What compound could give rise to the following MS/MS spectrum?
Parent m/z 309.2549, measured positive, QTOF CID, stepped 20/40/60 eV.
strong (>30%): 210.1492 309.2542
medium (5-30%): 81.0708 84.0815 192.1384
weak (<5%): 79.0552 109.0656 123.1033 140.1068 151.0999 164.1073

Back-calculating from [M+H]+, 309.2549 - 1.0073 yields a neutral mass of 308.2476 Da.
Formula: C18H32N2O2, +4.0 ppm, RDBE 4 (one of 7 candidates at 10 ppm).
Can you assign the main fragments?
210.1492 C12H20NO2+, loss of C6H13N
192.1384 C12H18NO+, loss of C6H15NO
140.1068 C8H14NO+, loss of C10H19NO
109.0656 C7H9O+, loss of C11H24N2O
84.0815 C5H10N+, loss of C13H23NO2
81.0708 C6H9+, loss of C12H24N2O2
79.0552 C6H7+, loss of C12H26N2O2
Q: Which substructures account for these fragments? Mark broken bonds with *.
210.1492 *CC1CCCN1C(=O)C1CCC(O)CC1
192.1384 *CC1CCCN1C(=O)C1CCC(*)CC1
109.0656 *C(=O)C1CCC(*)CC1
84.0815 *CC1CCCN1*
What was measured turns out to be C1CCCCCN1CC1CCCN1C(=O)C1CCC(O)CC1, i.e. C18H32N2O2.
Remember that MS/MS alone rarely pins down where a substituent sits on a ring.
